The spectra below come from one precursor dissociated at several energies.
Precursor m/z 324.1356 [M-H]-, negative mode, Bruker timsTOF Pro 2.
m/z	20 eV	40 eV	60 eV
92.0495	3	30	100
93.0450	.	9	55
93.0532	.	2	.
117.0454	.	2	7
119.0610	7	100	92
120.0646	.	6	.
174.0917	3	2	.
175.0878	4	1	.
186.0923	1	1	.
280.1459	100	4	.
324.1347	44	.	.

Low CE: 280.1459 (C17H18N3O-) most intense. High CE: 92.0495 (C6H6N-) most intense.
Q: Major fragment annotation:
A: 280.1459 C17H18N3O-; 119.0610 C7H7N2-; 93.0450 C5H5N2-; 92.0495 C6H6N-
Q: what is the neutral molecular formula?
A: C18H19N3O3
Q: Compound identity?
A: 6-[3-(phenylcarbamoyl)piperidin-1-yl]pyridine-2-carboxylic acid
Q: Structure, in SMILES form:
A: c1(C(=O)O)cccc(N2CCCC(C(=O)Nc3ccccc3)C2)n1
